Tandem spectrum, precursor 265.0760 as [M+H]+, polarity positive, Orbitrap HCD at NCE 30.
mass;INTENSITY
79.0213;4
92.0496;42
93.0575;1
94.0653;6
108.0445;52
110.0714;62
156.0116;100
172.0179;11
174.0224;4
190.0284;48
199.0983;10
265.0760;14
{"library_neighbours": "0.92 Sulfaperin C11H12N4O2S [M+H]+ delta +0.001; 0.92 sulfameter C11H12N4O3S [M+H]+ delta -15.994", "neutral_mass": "264.0681", "formula": "C11H12N4O2S", "rdbe": "8", "class": "Benzenoids > Benzene and substituted derivatives > Benzenesulfonamides", "smiles": "c1(NS(=O)(=O)c2ccc(N)cc2)nccc(C)n1", "name": "sulfamerazine"}
